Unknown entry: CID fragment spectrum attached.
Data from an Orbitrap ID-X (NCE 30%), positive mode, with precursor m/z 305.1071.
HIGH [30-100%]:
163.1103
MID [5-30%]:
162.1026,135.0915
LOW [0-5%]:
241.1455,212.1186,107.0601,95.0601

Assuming [M+H]+, what neutral mass results? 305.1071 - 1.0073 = 304.0998 Da.
Neutral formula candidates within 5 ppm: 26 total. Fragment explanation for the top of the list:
C14H16N4O2S +1.4 ppm, 100%
C11H17FN4O3S -2.4 ppm, 98%
C9H11F3N8O -3.2 ppm, 96%
C9H17ClN8S +4.2 ppm, 96%
Tie-break: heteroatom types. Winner C14H16N4O2S (+1.4 ppm, RDBE 9); runner-up C11H17FN4O3S needs more element kinds.
Fragment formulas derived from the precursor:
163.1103 C9H13N3+, loss of C5H4NO2S
162.1026 C9H12N3+, loss of C5H5NO2S
135.0915 C8H11N2+, loss of C6H6N2O2S
107.0601 C6H7N2+, loss of C8H10N2O2S
Which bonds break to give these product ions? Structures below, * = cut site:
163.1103 *N1CCC=C(c2cnn(C)c2)C1
162.1026 *N1CCC=C(c2cnn(C)c2)C1
107.0601 *C=C(*)c1cnn(C)c1
The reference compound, S(=O)(=O)(c1ccccn1)N1CCC=C(c2cnn(C)c2)C1, has the formula C14H16N4O2S.
